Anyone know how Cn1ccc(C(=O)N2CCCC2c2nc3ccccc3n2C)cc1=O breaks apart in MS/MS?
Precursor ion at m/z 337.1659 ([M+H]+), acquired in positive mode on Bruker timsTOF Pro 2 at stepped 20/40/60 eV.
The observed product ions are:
strong (>30%): 185.108 337.167
medium (5-30%): 80.050 108.045 133.076 136.040 155.061 169.076 170.084
weak (<5%): 131.061 157.076 183.092 268.108
